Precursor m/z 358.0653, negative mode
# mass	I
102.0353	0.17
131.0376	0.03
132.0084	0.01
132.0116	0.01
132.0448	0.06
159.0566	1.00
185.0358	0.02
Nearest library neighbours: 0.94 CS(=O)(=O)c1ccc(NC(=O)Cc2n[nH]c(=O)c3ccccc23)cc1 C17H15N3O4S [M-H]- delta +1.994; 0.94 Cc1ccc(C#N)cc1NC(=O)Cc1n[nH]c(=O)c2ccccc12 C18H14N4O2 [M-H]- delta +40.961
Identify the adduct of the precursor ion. [M-H]-
Anyone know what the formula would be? C17H11F2N3O4
Major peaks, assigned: 159.0566 C9H7N2O-, 132.0448 C8H6NO-, 131.0376 C8H5NO-, 102.0353 C7H4N-
Exam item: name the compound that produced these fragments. N-(2,2-difluoro-1,3-dioxaindan-5-yl)-2-(4-oxo-3,4-dihydrophthalazin-1-yl)acetamide
Elucidated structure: O=C(Cc1n[nH]c(=O)c2ccccc12)Nc1ccc2c(c1)OC(F)(F)O2
Instrument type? Bruker timsTOF Pro 2
CE: 40 eV
CCS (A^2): 179.1
